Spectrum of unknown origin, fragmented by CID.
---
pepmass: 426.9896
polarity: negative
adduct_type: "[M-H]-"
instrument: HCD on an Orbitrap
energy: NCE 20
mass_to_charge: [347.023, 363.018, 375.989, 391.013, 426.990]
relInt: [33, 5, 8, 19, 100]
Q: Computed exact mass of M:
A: 427.9985
Q: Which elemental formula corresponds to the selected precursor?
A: C19H14Cl3O5-
Q: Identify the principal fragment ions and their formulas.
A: 391.013 C19H13Cl2O5-; 375.989 C18H10Cl2O5-; 363.018 C18H13Cl2O4-; 347.023 C18H13Cl2O3-
Q: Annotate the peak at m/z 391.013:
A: C19H13Cl2O5-
Q: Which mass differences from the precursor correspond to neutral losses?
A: ClH (hydrogen chloride) to 391.013
Q: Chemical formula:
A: C19H15Cl3O5
Q: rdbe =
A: 11
Q: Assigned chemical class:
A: Depsides and depsidones
Q: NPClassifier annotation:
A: Polyketides > Aromatic polyketides > Depsidones
Q: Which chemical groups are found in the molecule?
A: lactone, phenol, benzene ring, aryl chloride
Q: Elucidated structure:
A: CC=C(C)c1c(Cl)c(O)c(C)c2c1Oc1c(Cl)c(O)c(Cl)c(C)c1C(=O)O2
Q: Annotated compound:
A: Ustin
Q: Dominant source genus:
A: Aspergillus
